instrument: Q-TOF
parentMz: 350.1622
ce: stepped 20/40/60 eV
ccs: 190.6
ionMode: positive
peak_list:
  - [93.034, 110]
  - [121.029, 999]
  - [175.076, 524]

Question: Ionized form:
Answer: [M+H]+
Question: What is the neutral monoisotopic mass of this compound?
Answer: 349.1539
Question: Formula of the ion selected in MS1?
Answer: C19H20N5O2+
Question: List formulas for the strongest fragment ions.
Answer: 175.076 C11H11O2+; 121.029 C7H5O2+; 93.034 C6H5O+
Question: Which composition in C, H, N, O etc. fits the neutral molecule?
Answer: C19H19N5O2
Question: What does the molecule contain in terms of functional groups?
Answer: amide, benzene ring, pyrazole
Question: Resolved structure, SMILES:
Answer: Cc1ccc(-n2nccc2NC(=O)c2ccc(OCC3CC3)cc2)nn1
Question: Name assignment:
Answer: 4-(cyclopropylmethoxy)-N-[1-(6-methylpyridazin-3-yl)-1H-pyrazol-5-yl]benzamide
